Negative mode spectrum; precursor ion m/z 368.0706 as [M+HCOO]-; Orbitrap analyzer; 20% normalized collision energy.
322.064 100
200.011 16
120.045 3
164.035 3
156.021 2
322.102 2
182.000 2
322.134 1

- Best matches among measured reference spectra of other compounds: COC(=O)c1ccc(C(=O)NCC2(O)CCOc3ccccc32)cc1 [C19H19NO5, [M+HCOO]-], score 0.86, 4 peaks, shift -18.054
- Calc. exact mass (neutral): 323.0724
- Which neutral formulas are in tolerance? C16H15ClFNO3 (-0.2 ppm), C9H14F5N3O2S (-0.9 ppm), C10H15F5NO3P (+4.4 ppm); 35 CHNOPSFCl formulas within 5 ppm
- From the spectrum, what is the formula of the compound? C16H15ClFNO3
- Best-matching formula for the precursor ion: C17H16ClFNO5-
- Name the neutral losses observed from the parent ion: CH2O2 (formic acid from the adduct) to 322.064
- Functional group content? phenol; carbamate; benzene ring; aryl fluoride; aryl chloride
- Give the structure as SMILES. c1cc(CCOC(=O)NCc2ccc(Cl)c(O)c2)ccc1F
- Compound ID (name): 4-FLUOROPHENETHYL 4-CHLORO-3-HYDROXYBENZYLCARBAMATE
